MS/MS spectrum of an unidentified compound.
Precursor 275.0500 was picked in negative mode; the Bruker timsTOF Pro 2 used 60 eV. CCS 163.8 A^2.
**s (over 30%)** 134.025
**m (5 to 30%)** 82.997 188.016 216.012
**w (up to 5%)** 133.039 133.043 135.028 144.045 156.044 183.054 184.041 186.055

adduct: [M-H]-
neutral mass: 276.0569
precursor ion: C13H11N2O3S-
fragments: 216.012 C11H6NO2S-, 188.016 C10H6NOS-, 134.025 C7H4NO2-, 82.997 C4H3S-
formula: C13H12N2O3S
rdbe: 9
groups: amide, benzene ring, thiophene
smiles: NC(=O)COc1cccc(NC(=O)c2ccsc2)c1
